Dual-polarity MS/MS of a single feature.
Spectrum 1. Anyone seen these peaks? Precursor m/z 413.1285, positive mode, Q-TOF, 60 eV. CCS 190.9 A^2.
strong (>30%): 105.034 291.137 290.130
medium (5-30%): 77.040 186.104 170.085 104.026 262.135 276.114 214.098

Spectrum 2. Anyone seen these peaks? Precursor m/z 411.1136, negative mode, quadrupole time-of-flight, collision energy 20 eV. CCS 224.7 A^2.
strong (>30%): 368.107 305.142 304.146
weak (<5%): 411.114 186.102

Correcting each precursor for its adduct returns 412.1212 from 413.1285 as [M+H]+; 412.1209 from 411.1136 as [M-H]-.
- Neutral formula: C20H20N4O4S
- Fragmentation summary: from the [M+H]+ precursor, 290.130 C18H16N3O+; 262.135 C17H16N3+; 186.104 C11H12N3+; 105.034 C7H5O+; 77.040 C6H5+
- Connectivity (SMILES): Cc1cc(C)n(-c2cccc(NC(=O)c3ccc(S(=O)(=O)CC(N)=O)cc3)c2)n1
